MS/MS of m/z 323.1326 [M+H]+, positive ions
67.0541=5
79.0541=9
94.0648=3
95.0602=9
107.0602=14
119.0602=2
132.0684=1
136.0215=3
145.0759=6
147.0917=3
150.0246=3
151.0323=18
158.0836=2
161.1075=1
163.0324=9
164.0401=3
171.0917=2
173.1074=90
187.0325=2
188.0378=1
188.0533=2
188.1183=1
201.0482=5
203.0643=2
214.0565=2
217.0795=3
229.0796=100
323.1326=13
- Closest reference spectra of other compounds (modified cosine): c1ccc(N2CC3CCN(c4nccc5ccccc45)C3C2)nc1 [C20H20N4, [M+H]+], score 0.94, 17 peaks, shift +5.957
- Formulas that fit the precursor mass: C18H18N4S (+0.3 ppm), C19H24Cl2 (-0.6 ppm), C17H22O4S (+4.5 ppm); 25 CHNOPSFCl formulas within 5 ppm
- MolecularFormula: C18H18N4S
- Can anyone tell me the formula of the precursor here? C18H19N4S+
- Peak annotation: 229.0796 C13H13N2S+, 173.1074 C11H13N2+, 151.0323 C7H7N2S+
- Proposed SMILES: c1ccc(N2CC3CCN(c4nc5ccccc5s4)C3C2)nc1
- Instrument: Orbitrap ID-X
- Collision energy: NCE 45
